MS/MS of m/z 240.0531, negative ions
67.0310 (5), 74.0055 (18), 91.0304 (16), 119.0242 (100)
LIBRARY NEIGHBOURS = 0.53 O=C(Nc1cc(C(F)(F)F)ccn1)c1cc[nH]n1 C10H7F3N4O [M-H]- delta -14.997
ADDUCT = [M-H]-
FORMULA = C11H7N5O2
FRAGMENTS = 74.0055 C5N-
SMILES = n1ccncc1-c1noc(-c2cccnc2O)n1
INSTRUMENT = Bruker timsTOF Pro 2
COLLISION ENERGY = 60 eV
CCS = 152.6
